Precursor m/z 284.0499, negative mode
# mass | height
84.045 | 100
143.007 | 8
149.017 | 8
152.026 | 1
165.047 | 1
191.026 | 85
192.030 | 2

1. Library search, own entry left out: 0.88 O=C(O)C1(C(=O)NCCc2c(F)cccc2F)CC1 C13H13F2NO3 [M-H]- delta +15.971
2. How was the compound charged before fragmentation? [M-H]-
3. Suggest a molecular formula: C13H13ClFNO3
4. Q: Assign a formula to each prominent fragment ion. 143.007 C7H5ClF-; 84.045 C4H6NO-
5. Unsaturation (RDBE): 7
6. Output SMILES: O=C(O)C1(C(=O)NCCc2c(F)cccc2Cl)CC1
7. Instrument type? Bruker timsTOF Pro 2
8. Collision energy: 40 eV
9. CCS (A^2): 165.2
